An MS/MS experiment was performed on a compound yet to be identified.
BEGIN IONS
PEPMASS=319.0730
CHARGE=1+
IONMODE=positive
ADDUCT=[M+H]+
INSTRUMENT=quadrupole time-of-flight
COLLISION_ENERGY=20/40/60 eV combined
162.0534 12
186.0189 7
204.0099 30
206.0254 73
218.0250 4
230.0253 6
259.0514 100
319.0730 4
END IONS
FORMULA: C13H13F3N2O2S
SMILES: COCC(=O)Nc1cc(C(F)(F)F)ccc1SCCC#N
